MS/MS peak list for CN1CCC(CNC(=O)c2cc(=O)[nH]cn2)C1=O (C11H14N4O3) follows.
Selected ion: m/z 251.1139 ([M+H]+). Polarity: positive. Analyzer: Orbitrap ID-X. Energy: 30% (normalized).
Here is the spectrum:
112.075|100 (C6H10NO+)
44.049|16 (C2H6N+)
233.103|12 (C11H13N4O2+)
251.114|9 (C11H15N4O3+)
84.080|8 (C5H10N+)
55.054|2 (C4H7+)
